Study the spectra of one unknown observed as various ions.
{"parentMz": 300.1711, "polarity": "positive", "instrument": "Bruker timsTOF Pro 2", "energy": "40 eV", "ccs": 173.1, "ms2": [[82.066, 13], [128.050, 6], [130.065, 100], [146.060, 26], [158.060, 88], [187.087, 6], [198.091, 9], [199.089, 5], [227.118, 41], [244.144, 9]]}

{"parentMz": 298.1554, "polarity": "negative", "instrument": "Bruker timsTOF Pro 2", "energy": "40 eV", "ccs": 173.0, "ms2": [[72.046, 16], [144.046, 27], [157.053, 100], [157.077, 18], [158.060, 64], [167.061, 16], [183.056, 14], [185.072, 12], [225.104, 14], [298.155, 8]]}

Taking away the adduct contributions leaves 299.1638 from 300.1711 as [M+H]+; 299.1627 from 298.1554 as [M-H]-.
formula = C17H21N3O2
fragments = from the [M+H]+ precursor, 227.118 C14H15N2O+; 158.060 C10H8NO+; 146.060 C9H8NO+; 130.065 C9H8N+; 82.066 C5H8N+
smiles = CCC(=O)NC1CCN(Cc2cc(=O)[nH]c3ccccc23)C1
